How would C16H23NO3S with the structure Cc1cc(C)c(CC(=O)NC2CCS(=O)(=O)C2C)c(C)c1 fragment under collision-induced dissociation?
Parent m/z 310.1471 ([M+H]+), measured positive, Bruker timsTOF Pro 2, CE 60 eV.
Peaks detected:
77.039 → 8 "C6H5+"
79.054 → 5
91.055 → 18 "C7H7+"
93.070 → 4
103.055 → 5 "C8H7+"
105.070 → 37 "C8H9+"
115.055 → 9 "C9H7+"
117.070 → 14 "C9H9+"
118.078 → 14 "C9H10+"
131.086 → 7 "C10H11+"
133.102 → 100 "C10H13+"
CCS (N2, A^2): 173.6
